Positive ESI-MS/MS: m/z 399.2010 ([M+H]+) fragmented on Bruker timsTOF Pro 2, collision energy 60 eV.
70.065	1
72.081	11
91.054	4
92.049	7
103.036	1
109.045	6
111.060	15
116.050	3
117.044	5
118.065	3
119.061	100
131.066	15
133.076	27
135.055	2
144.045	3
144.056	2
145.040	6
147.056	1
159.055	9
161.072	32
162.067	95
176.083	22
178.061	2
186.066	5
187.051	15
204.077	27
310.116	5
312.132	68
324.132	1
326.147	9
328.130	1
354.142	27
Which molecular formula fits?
C19H25F3N4O2
Product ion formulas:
312.132 C15H17F3N3O+; 162.067 C8H8N3O+; 119.061 C7H7N2+
Predicted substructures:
amide; tertiary amine; benzene ring; imidazole; trifluoromethyl
Structure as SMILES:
CN(C)CCn1c(=O)[nH]c2ccc(C(=O)NC3CCC(C(F)(F)F)CC3)cc21
